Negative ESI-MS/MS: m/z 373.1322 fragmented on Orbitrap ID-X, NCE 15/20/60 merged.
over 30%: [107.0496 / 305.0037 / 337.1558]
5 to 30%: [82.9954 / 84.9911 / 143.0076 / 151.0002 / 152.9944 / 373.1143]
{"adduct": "[M+Cl]-", "candidate_formulas": "C12H23F5N2O3 (-0.3 ppm), C20H22N2O3 (-0.7 ppm), C11H24FN6O3P (-1.0 ppm), C13H28ClN4O2P (-3.1 ppm), C13H19FN8O2 (+3.8 ppm); 21 CHNOPSFCl formulas within 5 ppm", "formula": "C20H22N2O3", "fragments": "337.1558 C20H21N2O3-, 107.0496 C7H7O-", "smiles": "Cc1cccc(OCC(=O)Nc2cccc(NC(=O)C3CC3)c2C)c1"}
